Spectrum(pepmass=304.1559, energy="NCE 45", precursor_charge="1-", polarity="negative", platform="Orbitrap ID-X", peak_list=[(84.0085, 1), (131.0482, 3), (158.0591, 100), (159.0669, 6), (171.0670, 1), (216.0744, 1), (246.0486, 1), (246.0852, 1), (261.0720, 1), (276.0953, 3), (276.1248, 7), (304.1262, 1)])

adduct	[M-H]-
formula	C18H19N5
smiles	C1(c2ccc(CNc3cccc(-c4ncn[nH]4)c3)cn2)CCC1
